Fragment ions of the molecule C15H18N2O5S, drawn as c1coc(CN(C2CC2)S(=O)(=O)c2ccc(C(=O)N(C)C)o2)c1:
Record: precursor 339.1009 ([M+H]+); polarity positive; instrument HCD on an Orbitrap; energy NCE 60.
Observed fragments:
strong (>30%): 72.0441 [C3H6NO+] 81.0332 [C5H5O+] 82.0648 [C5H8N+] 98.0598 [C5H8NO+] 126.0547 [C6H8NO2+]
medium (5-30%): 53.0384 [C4H5+] 95.0125 [C5H3O2+] 108.0441 [C6H6NO+]
weak (<5%): 44.0493 [C2H6N+] 80.0492 [C5H6N+] 129.0002 220.0276
